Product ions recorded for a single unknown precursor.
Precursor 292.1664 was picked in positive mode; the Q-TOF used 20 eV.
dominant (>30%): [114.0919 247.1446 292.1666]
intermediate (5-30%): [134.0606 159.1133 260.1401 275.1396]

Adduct [M+H]+ -> M = 292.1664 - 1.0073 = 291.1591 Da
For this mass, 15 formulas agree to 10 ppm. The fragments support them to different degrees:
C8H21N9OS +0.5 ppm, 89%
C15H21N3O3 +2.9 ppm, 100%
C10H22ClN7O +5.8 ppm, 89%
C9H22N7O2P +6.4 ppm, 94%
C8H18FN9O2 +8.2 ppm, 59%
Fragment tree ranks C15H21N3O3 first (+2.9 ppm, RDBE 7).
With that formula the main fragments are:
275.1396 C15H19N2O3+, loss of ammonia (H3N)
260.1401 C14H18N3O2+, loss of methanol (CH4O)
247.1446 C14H19N2O2+, loss of formamide (or NH3 + CO) (CH3NO)
159.1133 C7H15N2O2+, loss of C8H7NO
134.0606 C8H8NO+, loss of C7H14N2O2
114.0919 C6H12NO+, loss of C9H10N2O2
Suggested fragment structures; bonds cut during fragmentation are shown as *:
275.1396 *C(=O)C1(COC)CCCN1C(=O)Cc1ccc(C)nc1
260.1401 *CC1(C(N)=O)CCCN1C(=O)Cc1ccc(C)nc1
247.1446 *C1(COC)CCCN1C(=O)Cc1ccc(C)nc1
159.1133 *N1CCCC1(COC)C(N)=O
Candidate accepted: O=C(Cc1ccc(C)nc1)N1CCCC1(COC)C(N)=O, C15H21N3O3.
Mirror-image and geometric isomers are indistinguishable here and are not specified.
